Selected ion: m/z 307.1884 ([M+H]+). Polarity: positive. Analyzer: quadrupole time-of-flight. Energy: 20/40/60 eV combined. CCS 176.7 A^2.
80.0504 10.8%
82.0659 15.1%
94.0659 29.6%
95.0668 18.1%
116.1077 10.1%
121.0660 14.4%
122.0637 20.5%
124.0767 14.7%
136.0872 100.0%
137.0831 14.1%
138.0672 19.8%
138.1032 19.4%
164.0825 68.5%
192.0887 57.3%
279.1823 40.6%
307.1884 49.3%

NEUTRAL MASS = 306.1804
FORMULA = C14H22N6O2
FRAGMENTS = 192.0887 C8H10N5O+, 94.0659 C6H8N+, 82.0659 C5H8N+
SMILES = CC1=C(C(=O)NCC2CCCOC2)C(C)n2nnnc2N1C
